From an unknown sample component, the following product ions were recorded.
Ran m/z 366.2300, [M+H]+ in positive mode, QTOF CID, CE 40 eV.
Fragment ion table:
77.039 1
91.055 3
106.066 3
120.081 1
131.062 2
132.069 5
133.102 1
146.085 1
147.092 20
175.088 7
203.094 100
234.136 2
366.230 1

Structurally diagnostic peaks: 91.055 = benzyl/tropylium. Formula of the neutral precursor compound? C21H27N5O. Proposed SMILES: Cc1nn(C)c(C)c1-c1cc(C(=O)N(C)C(c2ccccc2)C(C)C)[nH]n1. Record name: N,1',3',5'-tetramethyl-N-(2-methyl-1-phenylpropyl)-1H,1'H-[3,4'-bipyrazole]-5-carboxamide.
